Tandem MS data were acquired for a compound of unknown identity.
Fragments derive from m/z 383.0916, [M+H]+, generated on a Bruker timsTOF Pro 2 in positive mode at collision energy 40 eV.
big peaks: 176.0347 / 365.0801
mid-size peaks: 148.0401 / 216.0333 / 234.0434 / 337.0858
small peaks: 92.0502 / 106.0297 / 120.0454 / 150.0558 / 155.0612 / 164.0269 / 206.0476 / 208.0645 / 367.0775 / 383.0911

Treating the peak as [M+H]+ leaves a neutral of 383.0916 - 1.0073 = 382.0843 Da.
188 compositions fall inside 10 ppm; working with C19H15ClN4O3 (+2.8 ppm; RDBE 14).
Formulas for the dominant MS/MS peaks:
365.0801 C19H14ClN4O2+, loss of water (H2O)
234.0434 C11H9ClN3O+, loss of C8H7NO2
216.0333 C11H7ClN3+, loss of C8H9NO3
176.0347 C9H6NO3+, loss of C10H10ClN3
148.0401 C8H6NO2+, loss of C11H10ClN3O
Bond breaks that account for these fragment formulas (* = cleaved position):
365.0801 *CC(=O)Nc1cc(C(=O)Nc2nn(-c3ccccc3Cl)cc2C)ccc1*
234.0434 *C(=O)Nc1nn(-c2ccccc2Cl)cc1C
176.0347 *C(=O)c1ccc2c(c1)NC(=O)CO2
148.0401 *c1ccc2c(c1)NC(=O)CO2
So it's O=C(Nc1nn(-c2ccccc2Cl)cc1C)c1ccc2c(c1)NC(=O)CO2, which fits C19H15ClN4O3.
